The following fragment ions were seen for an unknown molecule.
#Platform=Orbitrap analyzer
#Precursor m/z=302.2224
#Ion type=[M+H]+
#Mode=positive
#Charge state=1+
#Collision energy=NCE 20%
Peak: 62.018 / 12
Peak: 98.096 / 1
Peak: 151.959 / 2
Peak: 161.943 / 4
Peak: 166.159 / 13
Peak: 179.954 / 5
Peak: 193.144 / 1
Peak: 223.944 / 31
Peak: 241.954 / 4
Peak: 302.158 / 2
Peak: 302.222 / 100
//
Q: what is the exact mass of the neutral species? 301.2154
What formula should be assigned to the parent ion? C18H28N3O+
Major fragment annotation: 166.159 C11H20N+
Formula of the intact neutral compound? C18H27N3O
Degree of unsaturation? 7
Propose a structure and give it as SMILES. C1CCC(N2CCC(Cn3nc(C4CC4)ccc3=O)CC2)C1
